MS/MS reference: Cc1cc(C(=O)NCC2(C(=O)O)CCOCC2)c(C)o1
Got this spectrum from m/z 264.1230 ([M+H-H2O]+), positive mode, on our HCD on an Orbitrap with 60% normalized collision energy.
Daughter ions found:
FAINT, <5%: 57.0333 [C3H5O+]	69.0695 [C5H9+]	184.0035	202.0126. MODERATE, 5-30%: 43.0177 [C2H3O+]	53.0383 [C4H5+]	67.0539 [C5H7+]	81.0332 [C5H5O+]	95.0488 [C6H7O+]. INTENSE, >30%: 123.0436 [C7H7O2+].
